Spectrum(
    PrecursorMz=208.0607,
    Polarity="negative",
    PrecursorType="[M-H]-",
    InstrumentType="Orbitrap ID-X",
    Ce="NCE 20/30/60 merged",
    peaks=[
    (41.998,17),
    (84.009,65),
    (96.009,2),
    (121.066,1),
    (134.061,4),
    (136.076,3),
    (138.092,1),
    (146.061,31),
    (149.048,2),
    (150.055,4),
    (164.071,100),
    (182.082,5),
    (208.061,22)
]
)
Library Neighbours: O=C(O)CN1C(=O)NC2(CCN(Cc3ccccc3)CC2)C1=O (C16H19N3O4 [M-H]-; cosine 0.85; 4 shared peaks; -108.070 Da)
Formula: C10H11NO4
Precursor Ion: C10H10NO4-
Smiles: O=C(O)CN1C(=O)C2CC=CCC2C1=O
